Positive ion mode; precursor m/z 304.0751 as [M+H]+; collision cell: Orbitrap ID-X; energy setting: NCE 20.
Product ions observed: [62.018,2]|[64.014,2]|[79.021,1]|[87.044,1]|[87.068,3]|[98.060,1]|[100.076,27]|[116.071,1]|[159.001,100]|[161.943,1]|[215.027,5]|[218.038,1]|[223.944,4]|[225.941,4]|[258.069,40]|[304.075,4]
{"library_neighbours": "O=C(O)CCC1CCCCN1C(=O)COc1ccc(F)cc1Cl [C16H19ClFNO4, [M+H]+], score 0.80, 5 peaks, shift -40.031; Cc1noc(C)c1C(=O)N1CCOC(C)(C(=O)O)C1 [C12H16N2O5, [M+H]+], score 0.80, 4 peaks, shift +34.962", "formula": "C13H15ClFNO4", "fragments": "258.069 C12H14ClFNO2+, 159.001 C7H5ClFO+, 100.076 C5H10NO+", "neutral_losses": "CH2O2 (formic acid (or H2O + CO)) to 258.069", "smiles": "O=C(O)CCCN(C)C(=O)COc1ccc(F)cc1Cl"}
